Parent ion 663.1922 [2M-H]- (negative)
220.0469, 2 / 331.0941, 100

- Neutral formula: C16H16N2O6
- Give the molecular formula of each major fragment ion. 331.0941 C16H15N2O6-
- Which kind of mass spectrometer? Bruker timsTOF Pro 2
- CE: 20 eV
- Collision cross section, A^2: 245.0
